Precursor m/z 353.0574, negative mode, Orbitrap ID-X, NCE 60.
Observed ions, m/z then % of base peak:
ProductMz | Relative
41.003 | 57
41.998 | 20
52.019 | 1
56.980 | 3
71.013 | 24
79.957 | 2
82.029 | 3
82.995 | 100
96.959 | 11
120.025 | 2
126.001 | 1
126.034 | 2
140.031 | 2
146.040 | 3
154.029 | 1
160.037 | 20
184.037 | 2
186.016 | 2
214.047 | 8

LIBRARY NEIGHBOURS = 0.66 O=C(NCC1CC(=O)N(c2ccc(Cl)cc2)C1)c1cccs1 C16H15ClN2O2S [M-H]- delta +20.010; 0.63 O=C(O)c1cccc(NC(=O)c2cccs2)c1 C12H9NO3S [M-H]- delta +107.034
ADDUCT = [M-H]-
CANDIDATE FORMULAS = C16H13F3N2O2S (-0.9 ppm), C14H7F5N6 (-1.6 ppm), C21H10N2O4 (+1.8 ppm), C24H9F3 (-2.7 ppm), C11H8F6N6O (-4.8 ppm); 72 CHNOPSFCl formulas within 5 ppm
FORMULA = C16H13F3N2O2S
FRAGMENTS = 41.998 CNO-; 41.003 C2HO-
SMILES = c1ccc(C(F)(F)F)c(NC(=O)C2CN(C(=O)c3cccs3)C2)c1
